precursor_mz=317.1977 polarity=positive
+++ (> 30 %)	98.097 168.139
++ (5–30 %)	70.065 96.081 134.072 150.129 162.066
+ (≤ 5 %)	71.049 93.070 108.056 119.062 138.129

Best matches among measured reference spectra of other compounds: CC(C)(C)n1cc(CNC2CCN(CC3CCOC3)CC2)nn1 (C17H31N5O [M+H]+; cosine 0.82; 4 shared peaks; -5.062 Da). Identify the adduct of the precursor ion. [M+H]+. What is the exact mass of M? 316.1899. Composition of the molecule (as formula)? C17H24N4O2. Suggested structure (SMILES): Cn1cc(-c2cc(CN3CCCC4C(O)C(C)(C)C43)on2)cn1. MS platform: Bruker timsTOF Pro 2. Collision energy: 40 eV. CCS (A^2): 180.7.
